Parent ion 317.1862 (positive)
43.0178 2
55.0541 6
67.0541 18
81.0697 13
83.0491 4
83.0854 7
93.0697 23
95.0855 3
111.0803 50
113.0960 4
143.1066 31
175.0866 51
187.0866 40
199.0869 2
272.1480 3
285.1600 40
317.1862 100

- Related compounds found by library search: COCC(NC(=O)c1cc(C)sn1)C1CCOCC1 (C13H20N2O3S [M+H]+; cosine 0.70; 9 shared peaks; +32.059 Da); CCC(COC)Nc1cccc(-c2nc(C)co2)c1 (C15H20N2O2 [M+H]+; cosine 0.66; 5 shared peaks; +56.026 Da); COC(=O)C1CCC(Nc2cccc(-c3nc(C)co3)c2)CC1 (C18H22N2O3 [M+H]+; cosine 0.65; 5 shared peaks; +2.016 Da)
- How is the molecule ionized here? [M+H]+
- Which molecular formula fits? C18H24N2O3
- Give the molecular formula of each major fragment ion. 285.1600 C17H21N2O2+, 175.0866 C10H11N2O+, 111.0803 C7H11O+
- Parent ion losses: CH4O (methanol) to 285.1600
- Functional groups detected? methoxy, aniline nitrogen, benzene ring
- Inferred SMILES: C1CC(C(COC)Nc2ccc3nc(C4CC4)oc3c2)CCO1
- MS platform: Orbitrap ID-X
- Which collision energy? NCE 20
